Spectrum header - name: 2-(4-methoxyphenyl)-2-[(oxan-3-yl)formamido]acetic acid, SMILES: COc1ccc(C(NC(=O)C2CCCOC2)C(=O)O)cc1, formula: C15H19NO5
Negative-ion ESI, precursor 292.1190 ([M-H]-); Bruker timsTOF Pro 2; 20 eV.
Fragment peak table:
high (above 30% of base peak)	218.119 [C13H16NO2-] 248.129 [C14H18NO3-]
mid (5-30%)	230.118 [C14H16NO2-] 233.106 [C13H15NO3-]
low (below 5%)	120.045 [C7H6NO-]
CCS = 188.7
